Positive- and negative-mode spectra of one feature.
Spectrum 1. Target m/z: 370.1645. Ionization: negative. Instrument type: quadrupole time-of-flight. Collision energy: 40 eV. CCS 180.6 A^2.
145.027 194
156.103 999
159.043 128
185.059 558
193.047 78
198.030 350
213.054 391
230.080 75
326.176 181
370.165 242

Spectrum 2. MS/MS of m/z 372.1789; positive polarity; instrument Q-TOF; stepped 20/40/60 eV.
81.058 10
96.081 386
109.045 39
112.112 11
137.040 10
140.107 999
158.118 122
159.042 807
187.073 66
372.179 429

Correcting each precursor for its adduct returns 371.1718 from 370.1645 as [M-H]-; 371.1716 from 372.1789 as [M+H]+.
Question: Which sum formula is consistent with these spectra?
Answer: C19H24F3NO3
Question: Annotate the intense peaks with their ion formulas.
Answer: from the [M+H]+ precursor, 187.073 C10H10F3+; 159.042 C8H6F3+; 158.118 C8H16NO2+; 140.107 C8H14NO+; 96.081 C6H10N+
Question: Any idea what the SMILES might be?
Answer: CC(Cc1cccc(C(F)(F)F)c1)C(=O)N1CCCC(CCC(=O)O)C1
